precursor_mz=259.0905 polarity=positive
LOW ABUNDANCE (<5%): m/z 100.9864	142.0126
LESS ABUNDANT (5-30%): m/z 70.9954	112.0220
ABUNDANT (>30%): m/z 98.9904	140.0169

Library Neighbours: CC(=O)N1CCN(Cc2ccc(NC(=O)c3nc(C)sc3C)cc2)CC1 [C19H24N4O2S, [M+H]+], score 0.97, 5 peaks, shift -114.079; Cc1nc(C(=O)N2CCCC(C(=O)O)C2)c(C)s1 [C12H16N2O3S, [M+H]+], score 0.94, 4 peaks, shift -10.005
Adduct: [M+H-H2O]+
Formula: C14H16N2O2S
Fragments: 140.0169 C6H6NOS+; 98.9904 C4H3OS+; 70.9954 C3H3S+
Rdbe: 8
Smiles: CC(Oc1cccc(C#N)c1)C(=O)N1CCSCC1
Instrument: Bruker timsTOF Pro 2
Collision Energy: 40 eV
Ccs: 153.0
